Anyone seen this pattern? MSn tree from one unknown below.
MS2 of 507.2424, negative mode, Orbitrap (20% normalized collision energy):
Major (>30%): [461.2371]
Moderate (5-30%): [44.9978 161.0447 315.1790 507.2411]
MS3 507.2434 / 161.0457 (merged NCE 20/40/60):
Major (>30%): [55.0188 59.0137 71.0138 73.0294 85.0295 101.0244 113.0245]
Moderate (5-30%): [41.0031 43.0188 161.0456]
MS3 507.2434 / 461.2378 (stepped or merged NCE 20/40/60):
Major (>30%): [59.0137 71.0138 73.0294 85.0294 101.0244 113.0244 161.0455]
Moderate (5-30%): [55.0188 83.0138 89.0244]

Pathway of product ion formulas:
C23H39O12-, minus C17H30O7 gives C6H9O5-
C23H39O12-, minus CH2O2 gives C22H37O10-
Q: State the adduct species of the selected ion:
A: [M+HCOO]-
Q: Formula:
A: C22H38O10
Q: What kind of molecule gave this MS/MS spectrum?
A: Organic oxygen compounds > Organooxygen compounds > Carbohydrates and carbohydrate conjugates
Q: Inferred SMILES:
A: CC1=CCC(C(C)(C)OC2OC(COC3OC(C)C(O)C(O)C3O)C(O)C(O)C2O)CC1
